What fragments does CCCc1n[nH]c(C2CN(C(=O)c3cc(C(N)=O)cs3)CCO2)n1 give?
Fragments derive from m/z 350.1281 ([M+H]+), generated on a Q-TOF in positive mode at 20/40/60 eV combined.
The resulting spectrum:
strong (>30%): 350.129 [C15H20N5O3S+] 153.996 [C6H4NO2S+] 333.102 [C15H17N4O3S+]
medium (5-30%): 279.091 [C12H15N4O2S+] 110.990 [C5H3OS+] 135.986 [C6H2NOS+] 197.038 [C8H9N2O2S+] 261.081 [C12H13N4OS+] 262.068 153.012 [C6H5N2OS+] 246.070 [C12H12N3OS+] 120.008
